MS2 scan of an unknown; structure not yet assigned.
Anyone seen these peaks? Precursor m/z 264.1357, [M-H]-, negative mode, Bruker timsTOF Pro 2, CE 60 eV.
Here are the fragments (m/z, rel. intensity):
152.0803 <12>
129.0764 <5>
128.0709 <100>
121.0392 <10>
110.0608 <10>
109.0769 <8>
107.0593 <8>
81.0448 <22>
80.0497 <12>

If [M-H]- is correct, the neutral compound is 264.1357 + 1.0073 = 265.1430 Da.
Q: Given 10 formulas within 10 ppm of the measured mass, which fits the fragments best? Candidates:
C13H19N3O3 +1.3 ppm, 97%
C10H20FN3O4 -3.0 ppm, 85%
C7H20N7O2P +5.2 ppm, 96%
Rather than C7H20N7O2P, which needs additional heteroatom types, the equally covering C13H19N3O3 is selected (+1.3 ppm, RDBE 6).
Reading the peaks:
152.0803 C7H10N3O-, loss of C6H8O2
128.0709 C6H10NO2-, loss of C7H8N2O
121.0392 C6H5N2O-, loss of C7H13NO2
110.0608 C6H8NO-, loss of C7H10N2O2
107.0593 C6H7N2-, loss of C7H11NO3
81.0448 C4H5N2-, loss of C9H13NO3
80.0497 C5H6N-, loss of C8H12N2O3
For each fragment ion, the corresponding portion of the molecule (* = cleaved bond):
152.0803 *NC(=O)CCc1cnn(C)c1
128.0709 *NC1CCCC1C(=O)O
121.0392 *C(=O)CCc1cnn(*)c1
107.0593 *CCc1cnn(C)c1
Formula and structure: C13H19N3O3; Cn1cc(CCC(=O)NC2CCCC2C(=O)O)cn1
